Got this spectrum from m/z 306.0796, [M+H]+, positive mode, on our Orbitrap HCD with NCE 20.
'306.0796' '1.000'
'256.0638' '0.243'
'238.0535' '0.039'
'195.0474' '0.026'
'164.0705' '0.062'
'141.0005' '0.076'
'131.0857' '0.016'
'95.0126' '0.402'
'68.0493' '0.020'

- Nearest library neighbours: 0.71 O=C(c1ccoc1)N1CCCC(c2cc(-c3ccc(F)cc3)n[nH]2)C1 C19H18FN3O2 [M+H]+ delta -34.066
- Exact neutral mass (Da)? 305.0722
- Which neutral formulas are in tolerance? C15H15NO4S (+0.5 ppm), C9H21Cl2N3O2S (-2.7 ppm), C9H16N5O3PS (+3.9 ppm); 28 CHNOPSFCl formulas within 5 ppm
- What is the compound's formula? C15H15NO4S
- What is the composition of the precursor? C15H16NO4S+
- Moieties: amide, sulfone, benzene ring, pyrrolidine, furan
- Annotation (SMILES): c1coc(C(=O)N2CCC(S(=O)(=O)c3ccccc3)C2)c1
